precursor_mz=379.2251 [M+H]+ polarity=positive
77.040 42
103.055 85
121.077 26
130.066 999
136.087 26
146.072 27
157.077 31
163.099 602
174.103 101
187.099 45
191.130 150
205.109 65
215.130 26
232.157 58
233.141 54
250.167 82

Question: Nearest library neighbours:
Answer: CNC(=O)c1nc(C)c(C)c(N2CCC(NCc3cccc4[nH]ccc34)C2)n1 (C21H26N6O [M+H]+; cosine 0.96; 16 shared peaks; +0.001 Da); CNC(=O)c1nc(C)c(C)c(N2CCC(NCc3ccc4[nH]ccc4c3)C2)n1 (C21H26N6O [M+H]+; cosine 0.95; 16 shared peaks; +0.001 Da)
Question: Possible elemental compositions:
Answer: C15H31ClF4N4 (+1.3 ppm), C21H26N6O (+2.7 ppm), C20H36ClFOS (+5.0 ppm); 45 CHNOPSFCl formulas within 10 ppm
Question: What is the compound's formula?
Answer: C21H26N6O
Question: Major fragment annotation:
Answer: 250.167 C12H20N5O+; 191.130 C10H15N4+; 174.103 C10H12N3+; 163.099 C8H11N4+; 130.066 C9H8N+
Question: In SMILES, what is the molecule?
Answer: CNC(=O)c1nc(C)c(C)c(N2CCC(NCc3cccc4cc[nH]c34)C2)n1
Question: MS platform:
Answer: Bruker timsTOF Pro 2
Question: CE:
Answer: 60 eV
Question: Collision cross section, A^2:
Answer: 190.6
